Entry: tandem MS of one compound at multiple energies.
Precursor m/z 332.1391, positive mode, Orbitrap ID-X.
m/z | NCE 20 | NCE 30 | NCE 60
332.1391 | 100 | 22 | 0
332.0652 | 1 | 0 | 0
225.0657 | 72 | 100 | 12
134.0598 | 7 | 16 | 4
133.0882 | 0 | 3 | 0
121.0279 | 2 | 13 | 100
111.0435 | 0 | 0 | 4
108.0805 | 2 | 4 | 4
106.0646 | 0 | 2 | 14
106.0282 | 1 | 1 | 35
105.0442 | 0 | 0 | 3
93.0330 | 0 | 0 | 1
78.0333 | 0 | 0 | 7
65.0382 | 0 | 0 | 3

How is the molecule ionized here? [M+H]+
Note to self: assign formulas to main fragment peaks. 225.0657 C13H9N2O2+, 134.0598 C8H8NO+, 106.0646 C7H8N+, 106.0282 C6H4NO+
Formula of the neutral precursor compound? C20H17N3O2
Structure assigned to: N-{4-[(methylanilino)carbonyl]phenyl}isonicotinamide
Putative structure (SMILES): CN(C(=O)c1ccc(NC(=O)c2ccncc2)cc1)c1ccccc1
